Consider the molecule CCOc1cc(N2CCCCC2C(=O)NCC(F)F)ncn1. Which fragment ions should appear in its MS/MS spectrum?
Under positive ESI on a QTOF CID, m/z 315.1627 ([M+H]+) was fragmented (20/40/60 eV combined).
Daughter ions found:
84.0813	11;
96.0323	4;
124.0523	4;
134.0603	5;
150.0665	18;
151.0783	4;
178.0980	100;
206.0927	3;
206.1292	7;
234.1242	4;
287.1320	10;
315.1634	91
CCS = 173.1
